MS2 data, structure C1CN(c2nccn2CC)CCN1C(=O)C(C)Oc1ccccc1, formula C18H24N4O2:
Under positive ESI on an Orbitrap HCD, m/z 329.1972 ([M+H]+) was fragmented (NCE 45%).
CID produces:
strong (>30%): 124.087 [C6H10N3+] 181.145 [C9H17N4+]
medium (5-30%): 93.069 [C7H9+] 96.068 [C5H8N2+] 112.087 [C5H10N3+] 121.064 [C8H9O+] 122.071 [C6H8N3+] 137.094 [C7H11N3+] 138.102 [C7H12N3+]
weak (<5%): 68.037 [C3H4N2+] 235.156 [C12H19N4O+] 329.198 [C18H25N4O2+]
